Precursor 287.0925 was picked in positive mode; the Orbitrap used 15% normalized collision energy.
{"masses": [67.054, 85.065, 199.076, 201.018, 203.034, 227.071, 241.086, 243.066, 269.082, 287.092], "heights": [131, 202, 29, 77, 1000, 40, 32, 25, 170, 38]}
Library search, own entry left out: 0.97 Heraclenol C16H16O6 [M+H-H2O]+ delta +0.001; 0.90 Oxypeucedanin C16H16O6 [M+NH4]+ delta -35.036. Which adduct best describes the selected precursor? [M+H]+. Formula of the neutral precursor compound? C16H14O5. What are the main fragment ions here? 269.082 C16H13O4+, 203.034 C11H7O4+, 85.065 C5H9O+. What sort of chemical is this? Furanocoumarins. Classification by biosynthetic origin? Shikimates and Phenylpropanoids > Coumarins. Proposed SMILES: CC1(C)OC1COc1c2occc2cc2ccc(=O)oc12. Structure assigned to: Heraclenin. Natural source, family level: Apiaceae.
